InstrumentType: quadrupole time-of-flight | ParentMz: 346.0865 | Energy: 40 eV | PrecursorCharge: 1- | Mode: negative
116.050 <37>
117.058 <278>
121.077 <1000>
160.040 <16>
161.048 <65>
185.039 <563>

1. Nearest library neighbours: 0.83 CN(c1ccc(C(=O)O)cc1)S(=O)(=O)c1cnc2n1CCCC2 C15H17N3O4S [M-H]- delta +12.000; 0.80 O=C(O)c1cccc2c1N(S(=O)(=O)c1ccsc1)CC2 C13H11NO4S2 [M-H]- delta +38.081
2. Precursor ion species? [M-H]-
3. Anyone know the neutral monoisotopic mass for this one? 347.0940
4. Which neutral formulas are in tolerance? C16H17N3O4S (-0.6 ppm), C22H12F3N (+4.6 ppm), C8H13F4N7O4 (-7.9 ppm), C14H20ClFN3O2P (-8.0 ppm), C10H17ClF3N5O3 (-9.9 ppm); 88 CHNOPSFCl formulas within 10 ppm
5. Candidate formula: C16H17N3O4S
6. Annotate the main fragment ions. 185.039 C7H9N2O2S-; 161.048 C9H7NO2-; 121.077 C7H9N2-; 117.058 C8H7N-; 116.050 C8H6N-
7. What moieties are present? carboxylic acid; aniline nitrogen; sulfonamide; benzene ring; pyrazole
8. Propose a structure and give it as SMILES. OC(=O)c1ccc2c(c1)N(S(=O)(=O)c1cc(C3CC3)nn1C)CC2
9. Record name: 1-[(3-cyclopropyl-1-methyl-1H-pyrazol-5-yl)sulfonyl]-2,3-dihydro-1H-indole-6-carboxylic acid
